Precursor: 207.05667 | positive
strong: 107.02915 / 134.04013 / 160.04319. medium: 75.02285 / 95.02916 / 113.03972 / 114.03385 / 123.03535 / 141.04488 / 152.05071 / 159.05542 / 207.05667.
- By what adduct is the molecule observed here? [M+H]+
- Elemental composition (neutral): C10H7FN2O2
- Can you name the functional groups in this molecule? carboxylic acid, benzene ring, pyrazole, aryl fluoride
- Molecular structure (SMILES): O=C(O)c1ccn(-c2ccccc2F)n1
- Which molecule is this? 1-(2-fluorophenyl)-1H-pyrazole-3-carboxylic acid
- Which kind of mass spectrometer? Orbitrap ID-X
- Energy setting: 60% (normalized)
